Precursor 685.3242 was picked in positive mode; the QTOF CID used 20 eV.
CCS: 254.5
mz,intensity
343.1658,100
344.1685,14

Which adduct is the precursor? [2M+H]+
Monoisotopic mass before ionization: 342.1580
Formula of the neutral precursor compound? C19H22N2O4
Main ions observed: 343.1658 C19H23N2O4+
Rings/DBs: 10
